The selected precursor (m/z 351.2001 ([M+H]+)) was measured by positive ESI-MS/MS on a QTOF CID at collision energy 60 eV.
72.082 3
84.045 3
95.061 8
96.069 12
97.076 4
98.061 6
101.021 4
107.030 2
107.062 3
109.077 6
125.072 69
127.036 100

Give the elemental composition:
C18H24F2N4O
What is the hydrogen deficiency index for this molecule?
8
Elucidated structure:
CCN1CCOC(CNCc2ccc(F)c(F)c2)C1c1cnn(C)c1
Title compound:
[(3,4-difluorophenyl)methyl]({[(2S,3S)-4-ethyl-3-(1-methyl-1H-pyrazol-4-yl)morpholin-2-yl]methyl})amine
